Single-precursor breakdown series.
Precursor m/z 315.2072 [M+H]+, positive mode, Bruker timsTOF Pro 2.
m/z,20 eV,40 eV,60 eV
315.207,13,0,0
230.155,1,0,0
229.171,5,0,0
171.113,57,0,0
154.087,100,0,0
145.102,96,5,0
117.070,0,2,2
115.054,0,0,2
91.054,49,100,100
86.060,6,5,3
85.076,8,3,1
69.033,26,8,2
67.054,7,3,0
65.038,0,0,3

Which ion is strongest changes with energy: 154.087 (C8H12NO2+) at the low end, 91.054 (C7H7+) at the high end.
1. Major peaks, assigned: 171.113 C8H15N2O2+, 154.087 C8H12NO2+, 145.102 C11H13+, 91.054 C7H7+, 69.033 C4H5O+
2. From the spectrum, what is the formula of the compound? C19H26N2O2
3. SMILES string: O=C(CCCNC(=O)C1CC1)NC(c1ccccc1)C1CCC1
